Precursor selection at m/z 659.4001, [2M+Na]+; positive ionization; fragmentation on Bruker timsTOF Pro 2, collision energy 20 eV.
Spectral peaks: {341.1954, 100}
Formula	C17H26N4O2
Precursor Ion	C34H52N8NaO4+
Fragments	341.1954 C17H26N4NaO2+
Rdbe	7
